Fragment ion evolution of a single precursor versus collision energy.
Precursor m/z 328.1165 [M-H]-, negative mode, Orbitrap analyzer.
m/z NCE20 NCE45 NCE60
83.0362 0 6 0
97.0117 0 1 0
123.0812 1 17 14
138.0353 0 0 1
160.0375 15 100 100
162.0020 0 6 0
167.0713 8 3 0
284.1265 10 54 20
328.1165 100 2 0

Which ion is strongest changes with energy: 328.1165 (C16H17F3NO3-) at the low end, 160.0375 (C7H5F3N-) at the high end.
1. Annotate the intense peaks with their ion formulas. 284.1265 C15H17F3NO-; 160.0375 C7H5F3N-; 123.0812 C8H11O-
2. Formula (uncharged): C16H18F3NO3
3. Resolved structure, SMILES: O=C(O)CC1(CC(=O)Nc2ccc(C(F)(F)F)cc2)CCCC1
